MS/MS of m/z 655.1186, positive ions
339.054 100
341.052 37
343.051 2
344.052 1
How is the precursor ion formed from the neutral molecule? [2M+Na]+. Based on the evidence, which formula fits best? C13H17ClN2O3S. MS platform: Bruker timsTOF Pro 2. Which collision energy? 40 eV. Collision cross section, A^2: 238.8.
